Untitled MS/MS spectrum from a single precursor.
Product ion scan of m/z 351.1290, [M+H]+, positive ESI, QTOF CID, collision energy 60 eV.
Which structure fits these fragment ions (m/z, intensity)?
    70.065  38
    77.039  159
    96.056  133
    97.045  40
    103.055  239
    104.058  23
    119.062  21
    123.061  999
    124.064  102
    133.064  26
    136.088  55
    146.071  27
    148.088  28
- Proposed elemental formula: C16H19FN4O2S
- Which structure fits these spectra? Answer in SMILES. Cc1ccc(CS(=O)(=O)Nc2ccc(C3CCCN3)nn2)c(F)c1
- Which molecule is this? 1-(2-fluoro-4-methylphenyl)-N-[6-(pyrrolidin-2-yl)pyridazin-3-yl]methanesulfonamide
